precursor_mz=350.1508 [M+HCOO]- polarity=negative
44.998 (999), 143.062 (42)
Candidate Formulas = C11H20F5N3O (-0.2 ppm), C19H19N3O (-0.7 ppm), C12H16FN9 (+4.3 ppm), C7H22F2N7O2P (-4.8 ppm), C8H21F2N5O5 (+5.0 ppm); 11 CHNOPSFCl formulas within 5 ppm
Formula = C19H19N3O
Fragments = 143.062 C9H7N2-
Rdbe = 12
Name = N-{[4-(1H-IMIDAZOL-1-YL)PHENYL]METHYL}-2,5-DIMETHYLBENZAMIDE
Smiles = c1cc(C)c(C(=O)NCc2ccc(-n3ccnc3)cc2)cc1C
Instrument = Orbitrap ID-X
Collision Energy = NCE 60%
